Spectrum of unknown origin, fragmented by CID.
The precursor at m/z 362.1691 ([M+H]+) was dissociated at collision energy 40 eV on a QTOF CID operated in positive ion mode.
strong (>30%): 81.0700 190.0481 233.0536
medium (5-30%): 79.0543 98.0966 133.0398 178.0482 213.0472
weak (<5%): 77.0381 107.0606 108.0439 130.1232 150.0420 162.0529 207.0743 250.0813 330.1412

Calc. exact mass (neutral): 361.1613. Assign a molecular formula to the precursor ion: C16H23F3N3O3+. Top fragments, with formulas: 233.0536 C9H8F3N2O2+, 190.0481 C8H7F3NO+, 178.0482 C7H7F3NO+, 98.0966 C6H12N+, 81.0700 C6H9+. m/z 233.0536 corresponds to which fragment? C9H8F3N2O2+. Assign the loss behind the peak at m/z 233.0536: C7H15NO. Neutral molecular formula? C16H22F3N3O3. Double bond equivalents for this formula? 6. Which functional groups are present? methoxy, urea, pyridine, trifluoromethyl. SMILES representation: COC1CCC(NC(=O)NCc2ccc(OCC(F)(F)F)nc2)CC1. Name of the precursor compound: 3-(4-methoxycyclohexyl)-1-{[6-(2,2,2-trifluoroethoxy)pyridin-3-yl]methyl}urea.
